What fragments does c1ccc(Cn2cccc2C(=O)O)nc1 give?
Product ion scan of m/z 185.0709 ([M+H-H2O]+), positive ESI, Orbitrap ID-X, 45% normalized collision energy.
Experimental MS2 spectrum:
mz,intensity,formula
110.0598,100,C6H8NO+
185.0711,23,C11H9N2O+
92.0492,23,C6H6N+
65.0382,16,C5H5+
157.0760,12,C10H9N2+
156.0681,11,C10H8N2+
130.0649,10,
117.0571,6,
